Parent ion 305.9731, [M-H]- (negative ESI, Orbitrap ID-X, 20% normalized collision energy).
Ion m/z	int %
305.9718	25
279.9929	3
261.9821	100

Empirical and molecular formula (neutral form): C14H7Cl2NO3
Structure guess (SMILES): O=C(O)c1ccc2nc(-c3cc(Cl)cc(Cl)c3)oc2c1
Common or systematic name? Tafamidis
